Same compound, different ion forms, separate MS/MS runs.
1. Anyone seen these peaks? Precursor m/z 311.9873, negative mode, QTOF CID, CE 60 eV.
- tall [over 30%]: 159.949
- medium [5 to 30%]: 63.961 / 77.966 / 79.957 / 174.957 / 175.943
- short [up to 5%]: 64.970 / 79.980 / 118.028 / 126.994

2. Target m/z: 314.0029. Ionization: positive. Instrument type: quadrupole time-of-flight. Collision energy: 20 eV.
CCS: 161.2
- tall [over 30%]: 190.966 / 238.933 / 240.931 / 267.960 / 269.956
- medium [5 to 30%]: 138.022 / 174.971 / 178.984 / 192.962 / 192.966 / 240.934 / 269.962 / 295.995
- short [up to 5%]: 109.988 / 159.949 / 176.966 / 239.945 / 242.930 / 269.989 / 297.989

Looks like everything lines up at 312.9946 from 311.9873 as [M-H]-, 312.9956 from 314.0029 as [M+H]+ neutral.
FORMULA: C10H13Cl2NO4S
FRAGMENTS: from the [M-H]- precursor, 79.980 H2NO2S-, 79.957 O3S-, 77.966 NO2S-, 64.970 HO2S-, 63.961 O2S-
SMILES: COc1c(S(=O)(=O)NCC(C)O)ccc(Cl)c1Cl
